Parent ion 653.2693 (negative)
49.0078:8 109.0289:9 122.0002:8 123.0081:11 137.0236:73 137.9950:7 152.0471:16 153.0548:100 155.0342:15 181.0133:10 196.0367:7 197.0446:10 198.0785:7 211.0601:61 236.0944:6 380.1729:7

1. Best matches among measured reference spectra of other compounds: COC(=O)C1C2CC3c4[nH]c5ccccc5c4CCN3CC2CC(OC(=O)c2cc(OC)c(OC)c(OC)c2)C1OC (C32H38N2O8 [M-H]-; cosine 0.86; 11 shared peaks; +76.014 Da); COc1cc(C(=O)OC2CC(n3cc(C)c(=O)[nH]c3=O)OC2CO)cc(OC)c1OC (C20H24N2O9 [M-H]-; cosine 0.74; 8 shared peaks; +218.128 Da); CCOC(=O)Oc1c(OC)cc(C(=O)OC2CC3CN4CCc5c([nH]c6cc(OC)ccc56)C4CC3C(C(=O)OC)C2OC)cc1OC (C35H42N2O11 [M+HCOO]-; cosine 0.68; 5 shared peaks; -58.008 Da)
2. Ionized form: [M+HCOO]-
3. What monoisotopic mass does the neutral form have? 608.2734
4. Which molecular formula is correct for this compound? C33H40N2O9
5. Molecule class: Yohimbine alkaloids
6. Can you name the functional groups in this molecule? ester; methoxy; tertiary amine; benzene ring; indole; piperidine
7. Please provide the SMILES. COC(=O)C1C2CC3c4[nH]c5cc(OC)ccc5c4CCN3CC2CC(OC(=O)c2cc(OC)c(OC)c(OC)c2)C1OC
8. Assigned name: reserpine
9. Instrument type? Orbitrap ID-X
10. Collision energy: 60% (normalized)
